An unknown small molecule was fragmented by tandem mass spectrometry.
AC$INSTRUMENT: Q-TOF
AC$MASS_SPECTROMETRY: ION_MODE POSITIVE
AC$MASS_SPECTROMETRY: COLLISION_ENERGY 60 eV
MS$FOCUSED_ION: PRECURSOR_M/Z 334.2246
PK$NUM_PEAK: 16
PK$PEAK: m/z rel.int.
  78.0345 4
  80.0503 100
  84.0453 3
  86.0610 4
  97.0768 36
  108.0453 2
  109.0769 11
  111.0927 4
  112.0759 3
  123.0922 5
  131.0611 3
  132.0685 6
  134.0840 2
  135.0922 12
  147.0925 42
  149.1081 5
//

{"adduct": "[M+H]+", "neutral_mass": "333.2165", "precursor_ion": "C17H28N5O2+", "fragments": "147.0925 C9H11N2+, 97.0768 C5H9N2+, 80.0503 C5H6N+", "formula": "C17H27N5O2", "rdbe": "7", "name": "N-(2-cyanoethyl)-2-[(2S,4R)-2-(4,5-dimethyl-1H-imidazol-2-yl)-4-methoxypyrrolidin-1-yl]-N-ethylacetamide", "smiles": "CCN(CCC#N)C(=O)CN1CC(OC)CC1c1nc(C)c(C)[nH]1"}
